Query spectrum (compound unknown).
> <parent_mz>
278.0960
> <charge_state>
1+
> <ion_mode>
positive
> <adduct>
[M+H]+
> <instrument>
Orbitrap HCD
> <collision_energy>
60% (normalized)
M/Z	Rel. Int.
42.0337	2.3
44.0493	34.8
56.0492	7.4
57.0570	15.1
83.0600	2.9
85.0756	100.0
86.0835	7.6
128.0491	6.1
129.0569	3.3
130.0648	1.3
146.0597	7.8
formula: C13H15N3O2S
groups: secondary amine, sulfonamide, benzene ring, pyridine, piperazine
smiles: O=S(=O)(c1cccc2ncccc12)N1CCNCC1
